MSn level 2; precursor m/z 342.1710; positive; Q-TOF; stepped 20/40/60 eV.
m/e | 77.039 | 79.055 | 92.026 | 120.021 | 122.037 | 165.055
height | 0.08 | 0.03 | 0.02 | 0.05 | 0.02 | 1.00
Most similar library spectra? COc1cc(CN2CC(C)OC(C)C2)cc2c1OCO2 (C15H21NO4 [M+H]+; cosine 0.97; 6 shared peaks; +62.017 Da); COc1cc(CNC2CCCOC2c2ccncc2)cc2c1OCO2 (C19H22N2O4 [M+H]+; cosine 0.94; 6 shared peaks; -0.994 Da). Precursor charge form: [M+H]+. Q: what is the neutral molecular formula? C20H23NO4. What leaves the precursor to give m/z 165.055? C11H15NO. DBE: 10. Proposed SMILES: C(NCC1CCOC1c1ccccc1)c1cc(OC)c2c(c1)OCO2.
